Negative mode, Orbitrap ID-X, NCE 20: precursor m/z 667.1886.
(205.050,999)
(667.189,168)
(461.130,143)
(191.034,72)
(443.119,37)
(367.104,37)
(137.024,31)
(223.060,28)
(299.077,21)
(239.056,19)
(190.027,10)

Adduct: [M-H]-
Formula: C30H36O17
Fragments: 461.130 C19H25O13-; 443.119 C19H23O12-; 367.104 C17H19O9-; 205.050 C11H9O4-; 191.034 C10H7O4-; 137.024 C7H5O3-
Class: Phenylpropanoids and polyketides / Cinnamic acids and derivatives
Name: Tenuifoliside B
Smiles: COc1cc(C=CC(=O)OC2C(O)C(CO)OC2(CO)OC2OC(COC(=O)c3ccc(O)cc3)C(O)C(O)C2O)cc(OC)c1O
